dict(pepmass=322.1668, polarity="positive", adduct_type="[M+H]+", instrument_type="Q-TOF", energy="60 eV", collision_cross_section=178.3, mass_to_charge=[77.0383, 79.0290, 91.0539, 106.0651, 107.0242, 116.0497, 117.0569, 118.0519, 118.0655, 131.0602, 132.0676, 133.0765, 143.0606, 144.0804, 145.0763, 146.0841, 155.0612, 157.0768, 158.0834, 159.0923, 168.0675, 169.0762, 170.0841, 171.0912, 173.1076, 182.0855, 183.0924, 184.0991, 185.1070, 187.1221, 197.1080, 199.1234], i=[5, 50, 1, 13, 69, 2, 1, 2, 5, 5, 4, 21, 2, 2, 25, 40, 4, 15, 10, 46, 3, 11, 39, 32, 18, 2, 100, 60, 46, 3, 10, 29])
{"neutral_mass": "321.1590", "formula": "C18H19N5O", "rdbe": "12", "smiles": "Cc1ccc2[nH]c(C3CCCN(C(=O)c4cncnc4)C3)nc2c1", "name": "5-methyl-2-[1-(pyrimidine-5-carbonyl)piperidin-3-yl]-1H-1,3-benzodiazole"}
